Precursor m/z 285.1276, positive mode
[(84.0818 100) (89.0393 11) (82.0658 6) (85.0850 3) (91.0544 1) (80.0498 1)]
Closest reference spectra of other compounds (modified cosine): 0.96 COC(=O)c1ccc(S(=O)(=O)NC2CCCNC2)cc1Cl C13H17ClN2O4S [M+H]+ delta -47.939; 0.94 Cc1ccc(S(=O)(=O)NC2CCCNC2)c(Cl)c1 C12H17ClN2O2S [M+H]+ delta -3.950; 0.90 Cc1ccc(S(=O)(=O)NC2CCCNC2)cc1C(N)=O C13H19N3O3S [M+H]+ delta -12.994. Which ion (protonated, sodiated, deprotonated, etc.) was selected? [M+H]+. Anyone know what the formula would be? C13H20N2O3S. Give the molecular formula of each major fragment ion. 89.0393 C7H5+; 84.0818 C5H10N+; 82.0658 C5H8N+. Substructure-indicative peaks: 84.0818 = tetrahydropyridinium (piperidine type). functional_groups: methoxy; secondary amine; sulfonamide; benzene ring; piperidine. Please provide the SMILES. COCc1cccc(S(=O)(=O)NC2CCCNC2)c1. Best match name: 3-(methoxymethyl)-N-[(3S)-piperidin-3-yl]benzene-1-sulfonamide. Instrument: Bruker timsTOF Pro 2. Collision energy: 60 eV. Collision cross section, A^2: 166.8.
